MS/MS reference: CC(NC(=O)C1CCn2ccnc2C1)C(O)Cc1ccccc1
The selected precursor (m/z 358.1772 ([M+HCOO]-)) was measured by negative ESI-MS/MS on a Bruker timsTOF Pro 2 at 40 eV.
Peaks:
strong (>30%): 220.1094
medium (5-30%): 121.0750 147.0575 192.1157 202.0997 294.1597
weak (<5%): 138.0560 147.0540 164.0833 202.0940
Collision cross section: 191.3
